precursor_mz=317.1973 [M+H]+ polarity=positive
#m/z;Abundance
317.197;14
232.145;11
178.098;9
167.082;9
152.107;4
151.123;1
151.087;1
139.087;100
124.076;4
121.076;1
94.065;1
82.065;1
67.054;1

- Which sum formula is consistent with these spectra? C17H24N4O2
- RDB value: 8
- Annotated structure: CN(C)c1ccnc(C(=O)N2CCC(N3CCCC3=O)CC2)c1
- Which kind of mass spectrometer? Orbitrap ID-X
- Collision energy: NCE 45%
